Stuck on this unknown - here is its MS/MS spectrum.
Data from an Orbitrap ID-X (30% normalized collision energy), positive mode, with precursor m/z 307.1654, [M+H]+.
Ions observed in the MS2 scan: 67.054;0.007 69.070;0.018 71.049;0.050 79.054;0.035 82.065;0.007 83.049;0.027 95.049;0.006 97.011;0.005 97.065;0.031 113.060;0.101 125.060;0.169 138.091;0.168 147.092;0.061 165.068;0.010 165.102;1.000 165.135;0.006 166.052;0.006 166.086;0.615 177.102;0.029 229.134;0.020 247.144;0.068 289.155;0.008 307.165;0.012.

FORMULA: C16H22N2O4
GROUPS: carboxylic acid, amide, pyridine
SMILES: CC(C)c1ccc(C(=O)NC2(CC(=O)O)CCOCC2)nc1
